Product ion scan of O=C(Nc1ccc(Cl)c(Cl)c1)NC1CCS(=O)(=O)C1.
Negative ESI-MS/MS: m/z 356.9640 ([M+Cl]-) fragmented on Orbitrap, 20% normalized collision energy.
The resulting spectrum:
HIGH [above 30% of base peak]: 320.986
MID [5-30%]: 41.998 [CNO-]	159.972	202.977	356.962
